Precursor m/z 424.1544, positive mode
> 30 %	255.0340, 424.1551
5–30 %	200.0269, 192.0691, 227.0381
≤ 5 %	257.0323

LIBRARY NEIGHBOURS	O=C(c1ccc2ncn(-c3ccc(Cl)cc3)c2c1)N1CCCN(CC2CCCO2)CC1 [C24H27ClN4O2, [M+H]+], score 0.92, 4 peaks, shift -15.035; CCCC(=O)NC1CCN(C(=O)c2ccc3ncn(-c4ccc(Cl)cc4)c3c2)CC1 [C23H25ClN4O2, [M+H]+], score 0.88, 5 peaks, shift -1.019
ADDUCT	[M+H]+
FORMULA	C22H22ClN5O2
FRAGMENTS	255.0340 C14H8ClN2O+; 227.0381 C13H8ClN2+; 192.0691 C13H8N2+
SMILES	N1(C(=O)c2ccc3ncn(-c4ccc(Cl)cc4)c3c2)CCCC(N2CCNC2=O)C1
NAME	1-{1-[1-(4-chlorophenyl)-1H-1,3-benzodiazole-6-carbonyl]piperidin-3-yl}imidazolidin-2-one
INSTRUMENT	Bruker timsTOF Pro 2
COLLISION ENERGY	20/40/60 eV combined
CCS	201.6
